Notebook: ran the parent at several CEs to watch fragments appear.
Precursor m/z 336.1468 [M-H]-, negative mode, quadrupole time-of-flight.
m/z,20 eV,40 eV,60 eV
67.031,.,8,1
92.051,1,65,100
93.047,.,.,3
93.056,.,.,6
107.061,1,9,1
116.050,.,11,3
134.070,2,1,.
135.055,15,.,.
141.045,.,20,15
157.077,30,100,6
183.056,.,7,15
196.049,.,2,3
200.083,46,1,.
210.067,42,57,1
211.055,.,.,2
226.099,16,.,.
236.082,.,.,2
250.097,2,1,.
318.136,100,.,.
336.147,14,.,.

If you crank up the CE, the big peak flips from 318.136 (C18H16N5O-) to 92.051 (C6H6N-).
Formula: C18H19N5O2
Smiles: Cc1c(C(=O)NC2CC(O)C2n2cccn2)cnn1-c1ccccc1
